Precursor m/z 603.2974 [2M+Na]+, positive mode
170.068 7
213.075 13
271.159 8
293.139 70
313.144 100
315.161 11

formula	C15H19FN4O
fragments	213.075 C9H10N4NaO+, 170.068 C8H9N3Na+
smiles	NCc1ccc2nc(C(=O)NC3CCCCC3F)cn2c1
instrument	Bruker timsTOF Pro 2
collision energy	60 eV
ccs	263.6
